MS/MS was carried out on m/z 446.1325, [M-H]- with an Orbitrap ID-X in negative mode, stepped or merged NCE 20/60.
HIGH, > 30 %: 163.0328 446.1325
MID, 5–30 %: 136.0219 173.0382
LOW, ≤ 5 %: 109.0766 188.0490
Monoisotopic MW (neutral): 447.1399
Report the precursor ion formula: C20H24N5O3S2-
Major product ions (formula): 173.0382 C6H9N2O2S-; 163.0328 C8H7N2S-; 136.0219 C7H6NS-
Determine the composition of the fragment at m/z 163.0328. C8H7N2S-
The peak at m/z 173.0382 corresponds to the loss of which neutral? C14H15N3OS
What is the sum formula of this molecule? C20H25N5O3S2
Number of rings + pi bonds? 11
Substructures: amide, sulfonamide, benzene ring, piperidine, imidazole, thiazole
Give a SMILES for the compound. c1(NC(=O)C2CCN(S(=O)(=O)c3cn(C(C)C)cn3)CC2)nc2ccc(C)cc2s1
Give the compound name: N-(6-METHYL-1,3-BENZOTHIAZOL-2-YL)-1-{[1-(PROPAN-2-YL)-1H-IMIDAZOL-4-YL]SULFONYL}PIPERIDINE-4-CARBOXAMIDE
